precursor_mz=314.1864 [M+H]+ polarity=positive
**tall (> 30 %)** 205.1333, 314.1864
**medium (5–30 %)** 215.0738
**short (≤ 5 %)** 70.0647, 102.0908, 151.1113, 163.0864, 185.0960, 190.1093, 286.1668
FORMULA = C18H23N3O2
PRECURSOR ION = C18H24N3O2+
SMILES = COc1ccccc1N1CCN(Cc2cc(C3CC3)on2)CC1
NAME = 1-[(5-cyclopropyl-1,2-oxazol-3-yl)methyl]-4-(2-methoxyphenyl)piperazine
INSTRUMENT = Orbitrap ID-X
COLLISION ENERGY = 20% (normalized)
